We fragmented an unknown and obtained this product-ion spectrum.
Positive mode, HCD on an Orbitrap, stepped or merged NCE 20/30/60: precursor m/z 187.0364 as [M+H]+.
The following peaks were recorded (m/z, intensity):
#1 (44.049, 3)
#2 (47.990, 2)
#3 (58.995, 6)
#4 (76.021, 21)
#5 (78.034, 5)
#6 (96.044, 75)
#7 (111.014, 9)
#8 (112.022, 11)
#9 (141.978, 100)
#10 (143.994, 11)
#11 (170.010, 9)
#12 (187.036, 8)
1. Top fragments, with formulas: 143.994 C5H6NS2+; 141.978 C5H4NS2+; 112.022 C5H6NS+; 111.014 C5H5NS+; 76.021 C2H6NS+
2. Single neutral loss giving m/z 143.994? C2H5N
3. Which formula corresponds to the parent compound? C7H10N2S2
4. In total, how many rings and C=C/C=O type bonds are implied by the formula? 4
5. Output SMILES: NCCSSc1ccccn1
